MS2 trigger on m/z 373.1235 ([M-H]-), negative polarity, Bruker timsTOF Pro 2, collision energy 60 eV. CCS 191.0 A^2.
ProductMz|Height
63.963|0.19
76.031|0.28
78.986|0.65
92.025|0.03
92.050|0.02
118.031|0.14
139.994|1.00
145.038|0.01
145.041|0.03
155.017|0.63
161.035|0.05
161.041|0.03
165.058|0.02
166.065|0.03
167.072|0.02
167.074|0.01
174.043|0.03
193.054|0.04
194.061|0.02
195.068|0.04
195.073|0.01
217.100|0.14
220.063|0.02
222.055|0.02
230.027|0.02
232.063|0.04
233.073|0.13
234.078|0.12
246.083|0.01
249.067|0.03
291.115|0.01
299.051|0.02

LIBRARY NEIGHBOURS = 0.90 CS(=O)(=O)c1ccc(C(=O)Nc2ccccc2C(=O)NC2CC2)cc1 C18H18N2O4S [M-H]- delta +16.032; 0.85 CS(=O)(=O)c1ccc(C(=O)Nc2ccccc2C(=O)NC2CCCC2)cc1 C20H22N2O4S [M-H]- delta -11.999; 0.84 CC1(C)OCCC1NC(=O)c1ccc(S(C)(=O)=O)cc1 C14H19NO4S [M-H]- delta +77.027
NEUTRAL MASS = 374.1300
FORMULA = C19H22N2O4S
GROUPS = amide; sulfone; benzene ring
SMILES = CC(C)CNC(=O)c1ccccc1NC(=O)c1ccc(S(C)(=O)=O)cc1
